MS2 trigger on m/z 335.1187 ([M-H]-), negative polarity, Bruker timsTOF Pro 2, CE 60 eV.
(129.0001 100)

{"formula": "C15H20N4O3S", "smiles": "CCCOc1ccc(CNC(=O)CSc2n[nH]c(=O)n2C)cc1", "name": "2-[(4-methyl-5-oxo-4,5-dihydro-1H-1,2,4-triazol-3-yl)sulfanyl]-N-[(4-propoxyphenyl)methyl]acetamide"}
